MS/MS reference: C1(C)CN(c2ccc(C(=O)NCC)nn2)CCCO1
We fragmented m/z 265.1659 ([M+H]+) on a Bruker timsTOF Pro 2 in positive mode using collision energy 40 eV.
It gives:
strong (>30%): 179.0934 [C8H11N4O+] 134.0718 [C7H8N3+] 136.0847 207.1248 [C10H15N4O+] 192.1027 95.0129 220.1089 [C11H14N3O2+] 265.1666 [C13H21N4O2+]
medium (5-30%): 108.0560 [C5H6N3+] 79.0546 [C6H7+] 109.0765 106.0651 79.0294 [C4H3N2+] 77.0387 119.0609 [C7H7N2+] 80.0498 [C5H6N+] 108.0814 194.1288 [C10H16N3O+] 191.0930 [C9H11N4O+]
CCS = 165.0
